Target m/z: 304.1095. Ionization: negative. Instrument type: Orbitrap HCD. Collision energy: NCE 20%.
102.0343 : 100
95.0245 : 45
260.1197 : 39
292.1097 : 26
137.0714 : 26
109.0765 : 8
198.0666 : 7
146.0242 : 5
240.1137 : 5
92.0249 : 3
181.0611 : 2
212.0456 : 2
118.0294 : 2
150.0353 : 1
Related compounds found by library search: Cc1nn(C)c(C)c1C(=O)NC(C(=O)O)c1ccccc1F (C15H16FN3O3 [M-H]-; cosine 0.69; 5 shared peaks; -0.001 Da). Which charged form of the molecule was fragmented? [M-H]-. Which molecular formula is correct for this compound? C15H16FN3O3. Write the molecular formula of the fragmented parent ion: C15H15FN3O3-. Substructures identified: carboxylic acid; amide; benzene ring; pyrazole; aryl fluoride. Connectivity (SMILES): CC(C)n1ccc(C(=O)NC(C(=O)O)c2ccccc2F)n1.
